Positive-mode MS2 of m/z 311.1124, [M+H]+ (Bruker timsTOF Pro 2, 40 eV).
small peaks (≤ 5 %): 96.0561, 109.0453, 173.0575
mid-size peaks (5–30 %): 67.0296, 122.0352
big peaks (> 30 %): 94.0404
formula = C14H13F3N4O
smiles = C(F)(F)(F)C(Cc1ccccc1)NC(=O)c1nccnc1N
